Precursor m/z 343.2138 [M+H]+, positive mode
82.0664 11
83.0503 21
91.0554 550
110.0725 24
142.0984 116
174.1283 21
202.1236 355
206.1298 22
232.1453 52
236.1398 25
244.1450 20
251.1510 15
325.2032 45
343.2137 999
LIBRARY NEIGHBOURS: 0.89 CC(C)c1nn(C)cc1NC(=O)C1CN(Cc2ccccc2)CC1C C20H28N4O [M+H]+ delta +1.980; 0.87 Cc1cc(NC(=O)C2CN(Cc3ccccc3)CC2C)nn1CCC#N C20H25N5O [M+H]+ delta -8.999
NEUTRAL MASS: 342.2056
CANDIDATE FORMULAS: C19H26N4O2 (+2.8 ppm), C13H28F2N4O4 (-3.9 ppm), C9H24F2N10O2 (+3.9 ppm), C9H30N10S2 (-9.1 ppm); 33 CHNOPSFCl formulas within 10 ppm
FORMULA: C19H26N4O2
FRAGMENTS: 202.1236 C13H16NO+, 142.0984 C6H12N3O+, 91.0554 C7H7+
DIAGNOSTIC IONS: 91.0554 = benzyl/tropylium
SMILES: n1(CCOC)ccc(NC(=O)C2CN(Cc3ccccc3)CC2C)n1
INSTRUMENT: Bruker timsTOF Pro 2
COLLISION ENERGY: 20/40/60 eV combined
CCS: 186.3
